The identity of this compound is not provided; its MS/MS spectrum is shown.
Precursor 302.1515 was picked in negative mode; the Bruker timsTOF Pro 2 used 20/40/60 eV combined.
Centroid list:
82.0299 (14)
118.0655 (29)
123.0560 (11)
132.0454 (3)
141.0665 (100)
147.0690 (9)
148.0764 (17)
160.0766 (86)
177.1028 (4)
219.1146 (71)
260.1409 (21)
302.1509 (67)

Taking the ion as [M-H]-, the neutral mass is 302.1515 + 1.0073 = 303.1588 Da.
Even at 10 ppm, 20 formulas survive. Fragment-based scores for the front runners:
C9H21N9OS -0.7 ppm, 77%
C16H21N3O3 +1.6 ppm, 100%
C13H22FN3O4 -2.2 ppm, 76%
C10H22N7O2P +5.0 ppm, 100%
C9H18FN9O2 +6.7 ppm, 100%
Rather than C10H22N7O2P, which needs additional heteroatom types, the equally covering C16H21N3O3 is selected (+1.6 ppm, RDBE 8).
Explained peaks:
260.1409 C14H18N3O2-, loss of ketene (C2H2O)
219.1146 C12H15N2O2-, loss of C4H5NO
160.0766 C10H10NO-, loss of C6H10N2O2
141.0665 C6H9N2O2-, loss of C10H11NO
118.0655 C8H8N-, loss of C8H12N2O3
ID: c1cc(CCNC(=O)CC2CCC(=O)N2)ccc1NC(C)=O  FORMULA: C16H21N3O3
WARNING: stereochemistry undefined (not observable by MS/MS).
